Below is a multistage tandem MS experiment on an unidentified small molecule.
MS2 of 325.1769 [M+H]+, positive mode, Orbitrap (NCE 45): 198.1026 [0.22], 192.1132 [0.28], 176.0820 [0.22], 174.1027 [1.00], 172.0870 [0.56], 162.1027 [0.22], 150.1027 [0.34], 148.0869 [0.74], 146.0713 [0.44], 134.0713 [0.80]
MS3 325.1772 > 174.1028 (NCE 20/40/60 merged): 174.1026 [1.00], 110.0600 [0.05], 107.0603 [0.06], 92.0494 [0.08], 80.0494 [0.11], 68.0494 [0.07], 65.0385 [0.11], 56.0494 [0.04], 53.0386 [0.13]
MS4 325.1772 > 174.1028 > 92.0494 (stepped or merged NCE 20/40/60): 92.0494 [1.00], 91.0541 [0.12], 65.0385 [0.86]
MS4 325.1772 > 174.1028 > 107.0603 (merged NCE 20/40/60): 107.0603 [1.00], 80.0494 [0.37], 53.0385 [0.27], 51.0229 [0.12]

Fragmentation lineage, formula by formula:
C17H21N6O+ -(C7H9N3O)-> C10H12N3+ -(C4H6N2)-> C6H6N+
C17H21N6O+ -(C7H9N3O)-> C10H12N3+ -(C4H5N)-> C6H7N2+
Identify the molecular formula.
C17H20N6O
Any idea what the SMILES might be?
Cc1cc(NCC2CCC(c3nc(C4CC4)n[nH]3)O2)c(C#N)cn1
Record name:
4-({[(2R,5S)-5-(3-cyclopropyl-1H-1,2,4-triazol-5-yl)oxolan-2-yl]methyl}amino)-6-methylpyridine-3-carbonitrile
